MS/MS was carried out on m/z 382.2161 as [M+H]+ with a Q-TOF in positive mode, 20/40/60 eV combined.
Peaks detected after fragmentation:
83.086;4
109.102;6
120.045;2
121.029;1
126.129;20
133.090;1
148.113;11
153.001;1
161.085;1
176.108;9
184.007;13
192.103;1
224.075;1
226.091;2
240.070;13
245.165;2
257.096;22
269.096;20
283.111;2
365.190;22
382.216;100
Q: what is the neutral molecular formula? C19H31N3O3S. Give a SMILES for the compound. CCN(CC)C(=O)c1ccc(S(=O)(=O)NC(CN)C2CCCCC2)cc1.
